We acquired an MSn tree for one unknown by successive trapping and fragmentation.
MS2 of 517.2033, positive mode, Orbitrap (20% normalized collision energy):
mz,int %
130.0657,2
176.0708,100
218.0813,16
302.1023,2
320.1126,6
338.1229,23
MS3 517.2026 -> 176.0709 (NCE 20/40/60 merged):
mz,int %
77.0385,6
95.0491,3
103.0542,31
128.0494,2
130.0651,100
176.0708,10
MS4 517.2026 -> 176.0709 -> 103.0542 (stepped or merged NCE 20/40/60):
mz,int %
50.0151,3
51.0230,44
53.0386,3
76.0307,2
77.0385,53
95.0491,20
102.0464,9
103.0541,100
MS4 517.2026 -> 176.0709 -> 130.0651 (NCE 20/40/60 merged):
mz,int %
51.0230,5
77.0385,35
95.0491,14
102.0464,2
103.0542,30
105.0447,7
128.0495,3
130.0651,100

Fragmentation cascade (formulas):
C22H33N2O12+ -(C12H23NO10)-> C10H10NO2+ -(CH2O2)-> C9H8N+
1. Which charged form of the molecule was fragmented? [M+NH4]+
2. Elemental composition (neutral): C22H29NO12
3. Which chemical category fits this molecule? Nucleosides, nucleotides, and analogues > Nucleoside and nucleotide analogues > 1-pyranosylindoles
4. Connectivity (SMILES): O=C(O)Cc1cn(C2OC(CO)C(O)C(O)C2OC2OC(CO)C(O)C(O)C2O)c2ccccc12
